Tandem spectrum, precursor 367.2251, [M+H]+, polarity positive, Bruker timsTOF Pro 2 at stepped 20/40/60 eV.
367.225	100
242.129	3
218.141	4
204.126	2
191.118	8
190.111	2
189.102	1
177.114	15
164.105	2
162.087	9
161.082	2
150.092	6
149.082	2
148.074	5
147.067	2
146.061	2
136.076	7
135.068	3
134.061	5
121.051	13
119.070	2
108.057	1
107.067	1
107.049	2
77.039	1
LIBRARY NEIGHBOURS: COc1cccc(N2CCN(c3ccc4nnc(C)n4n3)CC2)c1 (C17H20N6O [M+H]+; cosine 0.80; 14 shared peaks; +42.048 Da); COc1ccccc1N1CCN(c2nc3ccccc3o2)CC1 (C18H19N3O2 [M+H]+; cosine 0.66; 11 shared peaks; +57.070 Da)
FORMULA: C20H26N6O
FRAGMENTS: 218.141 C11H16N5+, 191.118 C11H15N2O+, 177.114 C9H13N4+, 150.092 C9H12NO+, 148.074 C9H10NO+, 136.076 C8H10NO+, 134.061 C8H8NO+, 121.051 C5H5N4+
SMILES: COc1cccc(N2CCN(c3ccc4nnc(C(C)(C)C)n4n3)CC2)c1
